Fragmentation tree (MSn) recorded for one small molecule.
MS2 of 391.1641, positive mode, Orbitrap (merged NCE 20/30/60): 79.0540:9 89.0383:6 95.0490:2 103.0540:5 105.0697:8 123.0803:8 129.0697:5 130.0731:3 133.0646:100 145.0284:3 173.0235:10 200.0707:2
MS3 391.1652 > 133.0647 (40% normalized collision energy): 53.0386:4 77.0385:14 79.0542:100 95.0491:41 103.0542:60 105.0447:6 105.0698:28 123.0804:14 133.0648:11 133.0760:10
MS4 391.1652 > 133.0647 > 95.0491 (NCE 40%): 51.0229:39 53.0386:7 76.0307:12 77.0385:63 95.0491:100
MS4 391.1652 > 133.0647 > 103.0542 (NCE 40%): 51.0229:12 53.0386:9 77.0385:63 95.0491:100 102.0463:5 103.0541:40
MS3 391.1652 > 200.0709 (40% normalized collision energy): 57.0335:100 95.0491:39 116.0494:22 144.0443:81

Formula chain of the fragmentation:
C23H23N2O4+ -(C14H14N2O3)-> C9H9O+ -(C3H2)-> C6H7O+
C23H23N2O4+ -(C14H14N2O3)-> C9H9O+ -(CH2O)-> C8H7+
C23H23N2O4+ -(C11H13NO2)-> C12H10NO2+
1. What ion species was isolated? [M+H]+
2. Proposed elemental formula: C23H22N2O4
3. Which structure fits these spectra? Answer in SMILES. CCc1ccc(C(=O)N2CCN(C(=O)c3coc(=O)c4ccccc34)CC2)cc1
